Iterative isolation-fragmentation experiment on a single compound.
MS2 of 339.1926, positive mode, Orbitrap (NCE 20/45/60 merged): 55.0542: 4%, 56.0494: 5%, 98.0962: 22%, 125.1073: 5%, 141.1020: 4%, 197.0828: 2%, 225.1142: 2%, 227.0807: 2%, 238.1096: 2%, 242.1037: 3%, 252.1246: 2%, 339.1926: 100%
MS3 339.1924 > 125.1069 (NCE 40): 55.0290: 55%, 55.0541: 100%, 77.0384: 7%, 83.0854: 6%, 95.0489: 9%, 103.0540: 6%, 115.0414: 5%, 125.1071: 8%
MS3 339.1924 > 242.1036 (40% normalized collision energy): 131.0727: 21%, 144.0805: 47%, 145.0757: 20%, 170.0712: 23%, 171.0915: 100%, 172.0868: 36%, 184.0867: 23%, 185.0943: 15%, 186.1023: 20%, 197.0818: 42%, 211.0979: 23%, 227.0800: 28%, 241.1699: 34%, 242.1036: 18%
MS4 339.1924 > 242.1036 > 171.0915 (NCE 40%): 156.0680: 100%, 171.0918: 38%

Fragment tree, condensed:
C18H23N6O+ -(C6H11N)-> C12H12N5O+
Question: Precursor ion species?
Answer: [M+H]+
Question: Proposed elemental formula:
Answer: C18H22N6O
Question: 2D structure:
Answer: Cc1cccc(Nc2nc3nonc3nc2N2CCC(C)CC2)c1C
